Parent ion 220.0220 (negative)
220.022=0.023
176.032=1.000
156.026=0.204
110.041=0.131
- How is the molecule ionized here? [M-H]-
- Formulas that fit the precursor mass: C6H11N3O2S2 (0.0 ppm), C11H5F2NO2 (+2.0 ppm), C5H11Cl2F2N3 (-2.4 ppm), C14H7NS (-2.9 ppm), C8H6F3NO3 (-3.2 ppm)
- Formula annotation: C8H6F3NO3
- Structure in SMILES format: O=C(O)Cn1cc(C(F)(F)F)ccc1=O
- Which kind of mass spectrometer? Orbitrap ID-X
- Collision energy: NCE 15%
